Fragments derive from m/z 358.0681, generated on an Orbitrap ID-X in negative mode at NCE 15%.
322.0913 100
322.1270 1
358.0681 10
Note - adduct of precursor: [M+Cl]-. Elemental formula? C14H12F3N5O. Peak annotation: 322.0913 C14H11F3N5O-. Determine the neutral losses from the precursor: ClH (hydrogen chloride) to 322.0913. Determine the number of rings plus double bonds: 10. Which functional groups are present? alcohol, benzene ring, trifluoromethyl. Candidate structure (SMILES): c1cccc(C(O)CNc2ccc3nnc(C(F)(F)F)n3n2)c1.
